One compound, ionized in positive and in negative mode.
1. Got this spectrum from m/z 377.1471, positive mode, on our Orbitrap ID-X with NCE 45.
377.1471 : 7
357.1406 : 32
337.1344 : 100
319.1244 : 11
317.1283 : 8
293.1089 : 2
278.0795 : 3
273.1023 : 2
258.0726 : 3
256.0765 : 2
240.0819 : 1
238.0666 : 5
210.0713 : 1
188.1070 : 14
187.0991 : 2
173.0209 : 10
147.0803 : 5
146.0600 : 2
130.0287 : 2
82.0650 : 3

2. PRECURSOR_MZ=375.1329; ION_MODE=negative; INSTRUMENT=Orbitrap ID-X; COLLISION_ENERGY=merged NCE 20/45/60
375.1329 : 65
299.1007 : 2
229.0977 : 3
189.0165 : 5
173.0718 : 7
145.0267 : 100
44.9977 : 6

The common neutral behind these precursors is 376.1398 from 377.1471 as [M+H]+, 376.1402 from 375.1329 as [M-H]-.
{"formula": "C20H19F3N2O2", "fragments": "from the [M-H]- precursor, 229.0977 C13H13N2O2-; 173.0718 C10H9N2O-; 145.0267 C7H4F3-", "smiles": "Cc1cc(NC(=O)c2ccccc2C(F)(F)F)ccc1N1CCCCC1=O"}
